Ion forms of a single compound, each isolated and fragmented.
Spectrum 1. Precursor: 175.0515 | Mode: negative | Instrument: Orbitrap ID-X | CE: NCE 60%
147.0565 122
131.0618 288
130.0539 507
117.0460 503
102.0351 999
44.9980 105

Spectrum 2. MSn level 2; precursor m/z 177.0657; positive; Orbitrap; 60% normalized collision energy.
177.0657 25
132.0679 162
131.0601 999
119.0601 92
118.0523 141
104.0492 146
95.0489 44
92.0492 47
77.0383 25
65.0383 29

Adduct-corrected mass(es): 176.0588 from 175.0515 as [M-H]-, 176.0584 from 177.0657 as [M+H]+.
{"formula": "C9H8N2O2", "fragments": "from the [M-H]- precursor, 147.0565 C8H7N2O-; 131.0618 C8H7N2-; 130.0539 C8H6N2-; 117.0460 C7H5N2-; 102.0351 C7H4N-", "smiles": "OC(=O)Cn1cnc2ccccc21"}
